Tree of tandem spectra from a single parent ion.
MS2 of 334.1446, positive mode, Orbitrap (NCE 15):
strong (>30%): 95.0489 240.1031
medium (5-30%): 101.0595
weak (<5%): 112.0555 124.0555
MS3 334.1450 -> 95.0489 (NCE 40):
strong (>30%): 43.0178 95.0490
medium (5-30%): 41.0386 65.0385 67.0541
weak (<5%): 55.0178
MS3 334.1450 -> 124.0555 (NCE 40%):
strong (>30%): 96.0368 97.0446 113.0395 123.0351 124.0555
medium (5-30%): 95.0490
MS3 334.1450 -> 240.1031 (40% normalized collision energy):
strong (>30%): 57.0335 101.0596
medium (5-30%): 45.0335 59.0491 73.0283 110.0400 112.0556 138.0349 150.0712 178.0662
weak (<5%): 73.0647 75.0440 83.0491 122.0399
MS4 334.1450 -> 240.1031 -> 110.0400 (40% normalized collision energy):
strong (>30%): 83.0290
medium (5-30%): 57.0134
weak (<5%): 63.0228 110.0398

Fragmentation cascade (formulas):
C18H21FNO4+ -(C12H14FNO3)-> C6H7O+
C18H21FNO4+ -(C11H14O4)-> C7H7FN+
C18H21FNO4+ -(C6H6O)-> C12H15FNO3+ -(C6H10O3)-> C6H5FN+
Q: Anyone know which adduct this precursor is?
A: [M+H]+
Q: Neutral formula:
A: C18H20FNO4
Q: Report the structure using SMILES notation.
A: Cc1ccc(CN(C(=O)C2OCCOC2C)c2ccc(F)cc2)o1
